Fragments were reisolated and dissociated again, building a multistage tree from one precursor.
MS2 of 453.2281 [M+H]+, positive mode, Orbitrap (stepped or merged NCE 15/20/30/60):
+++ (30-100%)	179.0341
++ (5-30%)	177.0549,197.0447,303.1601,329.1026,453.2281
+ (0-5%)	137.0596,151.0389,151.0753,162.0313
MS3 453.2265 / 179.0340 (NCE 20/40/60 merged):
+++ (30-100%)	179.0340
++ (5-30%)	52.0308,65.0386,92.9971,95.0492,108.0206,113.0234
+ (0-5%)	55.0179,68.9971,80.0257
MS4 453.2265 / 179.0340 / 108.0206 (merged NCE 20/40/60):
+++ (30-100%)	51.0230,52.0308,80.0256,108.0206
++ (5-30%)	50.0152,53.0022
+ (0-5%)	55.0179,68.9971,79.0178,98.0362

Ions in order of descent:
C27H33O6+, minus C18H26O2 gives C9H7O4+, minus C3H3O2 gives C6H4O2+
1. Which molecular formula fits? C27H32O6
2. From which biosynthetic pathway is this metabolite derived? Shikimates and Phenylpropanoids; Flavonoids; Flavanones
3. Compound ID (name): (2S)-2'-methoxykurarinone
4. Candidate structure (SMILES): C=C(C)C(CC=C(C)C)Cc1c(O)cc(OC)c2c1OC(c1ccc(O)cc1OC)CC2=O
